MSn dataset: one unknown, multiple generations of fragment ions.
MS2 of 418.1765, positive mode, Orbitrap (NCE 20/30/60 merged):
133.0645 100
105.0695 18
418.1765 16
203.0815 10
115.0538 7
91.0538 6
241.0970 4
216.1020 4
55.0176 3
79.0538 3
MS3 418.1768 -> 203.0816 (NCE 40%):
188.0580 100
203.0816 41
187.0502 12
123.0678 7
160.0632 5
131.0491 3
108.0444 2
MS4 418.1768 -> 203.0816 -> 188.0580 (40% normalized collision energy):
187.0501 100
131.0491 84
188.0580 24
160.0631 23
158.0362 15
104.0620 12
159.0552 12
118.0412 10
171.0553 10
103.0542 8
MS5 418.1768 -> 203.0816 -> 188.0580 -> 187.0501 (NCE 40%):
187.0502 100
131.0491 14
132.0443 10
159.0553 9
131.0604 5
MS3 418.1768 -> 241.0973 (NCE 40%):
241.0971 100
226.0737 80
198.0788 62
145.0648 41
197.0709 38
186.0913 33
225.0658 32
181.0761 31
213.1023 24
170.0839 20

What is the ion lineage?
C24H24N3O4+ -(C13H13NO2)-> C11H11N2O2+ -(CH3)-> C10H8N2O2+ -(H)-> C10H7N2O2+
C24H24N3O4+ -(C10H11NO2)-> C14H13N2O2+
{"adduct": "[M+H]+", "formula": "C24H23N3O4", "smiles": "COc1ccccc1-c1ccc(=O)n(C2CN(C(=O)C3OCCc4ccccc43)C2)n1"}
